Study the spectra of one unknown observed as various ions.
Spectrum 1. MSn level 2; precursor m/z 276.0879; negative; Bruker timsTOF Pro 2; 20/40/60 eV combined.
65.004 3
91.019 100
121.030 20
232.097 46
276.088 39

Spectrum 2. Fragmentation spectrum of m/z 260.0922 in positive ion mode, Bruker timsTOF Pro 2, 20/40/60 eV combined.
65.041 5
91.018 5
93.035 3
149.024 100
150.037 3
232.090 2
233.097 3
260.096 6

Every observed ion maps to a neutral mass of 277.0952 from 276.0879 as [M-H]-; 277.0955 from 260.0922 as [M+H-H2O]+.
FORMULA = C14H15NO5
FRAGMENTS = from the [M+H-H2O]+ precursor, 149.024 C8H5O3+; 91.018 C6H3O+
SMILES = O=C(O)C1CCCN(C(=O)c2cccc3c2OCO3)C1
